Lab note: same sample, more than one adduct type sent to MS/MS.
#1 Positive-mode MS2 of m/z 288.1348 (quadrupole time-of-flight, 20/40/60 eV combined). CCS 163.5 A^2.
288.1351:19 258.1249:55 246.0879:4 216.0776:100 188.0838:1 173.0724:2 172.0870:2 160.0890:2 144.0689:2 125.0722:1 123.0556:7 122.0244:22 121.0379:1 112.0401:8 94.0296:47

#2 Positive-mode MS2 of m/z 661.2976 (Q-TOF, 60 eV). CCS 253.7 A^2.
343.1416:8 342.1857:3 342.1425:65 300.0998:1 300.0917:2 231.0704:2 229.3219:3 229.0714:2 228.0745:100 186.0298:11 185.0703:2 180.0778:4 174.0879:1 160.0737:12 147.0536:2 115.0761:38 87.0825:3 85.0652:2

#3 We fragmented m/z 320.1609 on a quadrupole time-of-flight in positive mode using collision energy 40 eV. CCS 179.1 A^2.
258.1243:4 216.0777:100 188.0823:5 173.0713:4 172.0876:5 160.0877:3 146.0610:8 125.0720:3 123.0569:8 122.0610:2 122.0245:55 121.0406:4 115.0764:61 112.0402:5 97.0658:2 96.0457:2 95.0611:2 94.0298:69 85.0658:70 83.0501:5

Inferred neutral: 319.1537 from 288.1348 as [M+H-CH3OH]+; 319.1542 from 661.2976 as [2M+Na]+; 319.1536 from 320.1609 as [M+H]+
formula: C16H21N3O4
fragments: from the [M+H-CH3OH]+ precursor, 258.1249 C14H16N3O2+, 216.0776 C11H10N3O2+, 123.0556 C6H7N2O+, 122.0244 C6H4NO2+, 94.0296 C5H4NO+
smiles: COC1(c2noc(-c3ncccc3OC(C)C)n2)CCOCC1
